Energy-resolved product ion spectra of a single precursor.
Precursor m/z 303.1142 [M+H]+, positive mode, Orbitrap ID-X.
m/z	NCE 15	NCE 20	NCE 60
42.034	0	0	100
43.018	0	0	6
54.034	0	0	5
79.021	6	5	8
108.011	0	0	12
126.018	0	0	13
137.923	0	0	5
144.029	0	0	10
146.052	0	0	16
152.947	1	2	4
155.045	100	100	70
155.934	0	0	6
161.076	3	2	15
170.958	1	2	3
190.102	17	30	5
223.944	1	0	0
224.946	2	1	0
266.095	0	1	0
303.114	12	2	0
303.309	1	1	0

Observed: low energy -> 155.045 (C6H7N2O3+) base peak; high energy -> 42.034 (C2H4N+) base peak.
Question: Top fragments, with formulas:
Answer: 190.102 C12H13FN+, 161.076 C11H10F+, 155.045 C6H7N2O3+, 146.052 C10H7F+, 126.018 C5H4NO3+, 42.034 C2H4N+
Question: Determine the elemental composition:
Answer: C16H15FN2O3
Question: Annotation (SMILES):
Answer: c1(C(=O)O)coc(CN2CC=C(c3ccc(F)cc3)CC2)n1
